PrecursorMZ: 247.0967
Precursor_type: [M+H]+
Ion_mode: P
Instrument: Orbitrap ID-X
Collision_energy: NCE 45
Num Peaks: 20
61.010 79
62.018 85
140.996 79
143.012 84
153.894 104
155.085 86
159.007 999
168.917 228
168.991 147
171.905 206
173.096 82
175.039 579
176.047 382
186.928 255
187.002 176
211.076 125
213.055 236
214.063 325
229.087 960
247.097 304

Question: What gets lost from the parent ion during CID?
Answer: H2O (water) to 229.087
Question: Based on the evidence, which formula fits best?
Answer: C14H14O4
Question: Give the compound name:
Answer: Decursinol
Question: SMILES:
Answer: c1cc(=O)oc2cc3c(cc12)CC(O)C(C)(C)O3
